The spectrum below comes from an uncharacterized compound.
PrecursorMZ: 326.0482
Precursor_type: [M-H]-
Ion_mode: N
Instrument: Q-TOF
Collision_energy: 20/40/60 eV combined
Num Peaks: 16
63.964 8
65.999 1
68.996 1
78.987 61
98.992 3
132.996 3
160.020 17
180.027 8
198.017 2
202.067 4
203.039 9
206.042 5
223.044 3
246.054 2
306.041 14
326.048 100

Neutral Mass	327.0552
Precursor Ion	C12H12F4NO3S-
Fragments	306.041 C12H11F3NO3S-; 223.044 C11H11O3S-; 206.042 C11H6F2NO-; 180.027 C9H4F2NO-; 78.987 CH3O2S-; 63.964 O2S-
Neutral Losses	FH (hydrogen fluoride) to 306.041
Formula	C12H13F4NO3S
Rdbe	5
Groups	amide, benzene ring, trifluoromethyl, aryl fluoride
Smiles	CS(=O)(=O)CCC(=O)NC(c1ccc(F)cc1)C(F)(F)F
